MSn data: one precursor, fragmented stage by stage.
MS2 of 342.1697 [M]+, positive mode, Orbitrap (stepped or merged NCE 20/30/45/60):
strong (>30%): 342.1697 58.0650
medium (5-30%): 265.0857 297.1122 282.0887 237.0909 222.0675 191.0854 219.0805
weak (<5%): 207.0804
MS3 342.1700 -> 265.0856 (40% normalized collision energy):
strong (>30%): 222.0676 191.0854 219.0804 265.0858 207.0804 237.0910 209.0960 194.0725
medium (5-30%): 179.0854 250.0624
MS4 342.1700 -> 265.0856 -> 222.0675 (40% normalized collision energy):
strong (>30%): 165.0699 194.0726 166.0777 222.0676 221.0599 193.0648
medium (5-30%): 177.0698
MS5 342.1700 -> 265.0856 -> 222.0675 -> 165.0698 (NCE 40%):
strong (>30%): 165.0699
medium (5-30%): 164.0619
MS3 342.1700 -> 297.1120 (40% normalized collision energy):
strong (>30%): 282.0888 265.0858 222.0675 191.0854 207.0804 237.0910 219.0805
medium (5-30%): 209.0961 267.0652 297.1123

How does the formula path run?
C20H24NO4+ -(C3H11NO)-> C17H13O3+ -(C2H3O)-> C15H10O2+
C20H24NO4+ -(C2H7N)-> C18H17O4+
Question: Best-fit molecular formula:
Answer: C20H24NO4+
Question: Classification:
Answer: Alkaloids and derivatives > Aporphines
Question: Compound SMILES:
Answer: COc1ccc2c(c1O)-c1c(O)c(OC)cc3c1C(C2)[N+](C)(C)CC3
Question: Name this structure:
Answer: Magnoflorine
